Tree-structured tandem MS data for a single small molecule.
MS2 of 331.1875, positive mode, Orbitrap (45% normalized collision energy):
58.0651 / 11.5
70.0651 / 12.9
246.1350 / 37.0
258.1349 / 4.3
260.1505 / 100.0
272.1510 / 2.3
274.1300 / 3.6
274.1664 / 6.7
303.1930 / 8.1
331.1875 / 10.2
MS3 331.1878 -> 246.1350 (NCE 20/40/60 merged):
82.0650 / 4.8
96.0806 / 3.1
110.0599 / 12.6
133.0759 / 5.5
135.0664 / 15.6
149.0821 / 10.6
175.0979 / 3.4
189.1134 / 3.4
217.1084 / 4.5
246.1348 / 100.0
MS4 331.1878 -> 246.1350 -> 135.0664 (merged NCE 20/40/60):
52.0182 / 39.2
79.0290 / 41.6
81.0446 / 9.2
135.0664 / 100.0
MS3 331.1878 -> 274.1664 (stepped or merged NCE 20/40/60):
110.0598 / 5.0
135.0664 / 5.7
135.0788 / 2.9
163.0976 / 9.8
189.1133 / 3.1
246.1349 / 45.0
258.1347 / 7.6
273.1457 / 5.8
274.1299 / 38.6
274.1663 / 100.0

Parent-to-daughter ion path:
C16H23N6O2+ -(C4H7NO)-> C12H16N5O+ -(C6H9NO)-> C6H7N4+
C16H23N6O2+ -(C2H3NO)-> C14H20N5O+
Adduct: [M+H]+
Formula: C16H22N6O2
Smiles: CN1CCN(c2cc(N3CCC4(CNC(=O)C4)C3)ncn2)CC1=O
